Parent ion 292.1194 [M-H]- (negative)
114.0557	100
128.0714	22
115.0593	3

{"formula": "C15H19NO5", "fragments": "128.0714 C6H10NO2-; 114.0557 C5H8NO2-", "groups": "carboxylic acid, amide, methoxy, benzene ring, pyrrolidine", "smiles": "COc1cccc(OC)c1CC(=O)N1CCCC1C(=O)O", "instrument": "Bruker timsTOF Pro 2", "collision_energy": "40 eV", "ccs": "245.5"}
